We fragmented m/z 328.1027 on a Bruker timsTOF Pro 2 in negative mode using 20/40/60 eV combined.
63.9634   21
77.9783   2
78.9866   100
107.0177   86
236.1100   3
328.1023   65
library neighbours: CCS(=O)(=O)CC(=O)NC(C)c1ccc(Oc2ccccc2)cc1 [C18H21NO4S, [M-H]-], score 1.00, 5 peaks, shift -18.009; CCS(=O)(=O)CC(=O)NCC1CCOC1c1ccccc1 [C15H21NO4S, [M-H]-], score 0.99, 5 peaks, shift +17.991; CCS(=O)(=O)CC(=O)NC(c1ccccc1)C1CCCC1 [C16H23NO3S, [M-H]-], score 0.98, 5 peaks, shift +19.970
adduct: [M-H]-
formula: C15H20FNO4S
precursor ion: C15H19FNO4S-
fragments: 107.0177 C3H7O2S-; 78.9866 CH3O2S-; 63.9634 O2S-
smiles: CCS(=O)(=O)CC(=O)NCC1CCOC1c1ccc(F)cc1
name: 2-(ethanesulfonyl)-N-{[(2R,3S)-2-(4-fluorophenyl)oxolan-3-yl]methyl}acetamide
